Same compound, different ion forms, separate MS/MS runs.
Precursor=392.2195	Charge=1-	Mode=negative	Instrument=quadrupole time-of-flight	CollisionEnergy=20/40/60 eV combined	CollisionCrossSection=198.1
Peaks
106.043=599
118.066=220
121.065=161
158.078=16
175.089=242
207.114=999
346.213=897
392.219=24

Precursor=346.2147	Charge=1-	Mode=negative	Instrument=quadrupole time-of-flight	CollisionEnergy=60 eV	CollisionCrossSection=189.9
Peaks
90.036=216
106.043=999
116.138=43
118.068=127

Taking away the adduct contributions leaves 347.2213 from 392.2195 as [M+HCOO]-; 347.2220 from 346.2147 as [M-H]-.
{"formula": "C19H29N3O3", "fragments": "from the [M-H]- precursor, 118.068 C8H8N-", "smiles": "COc1ccccc1CCNC(=O)CNC(=O)NC1CCC(C)CC1"}
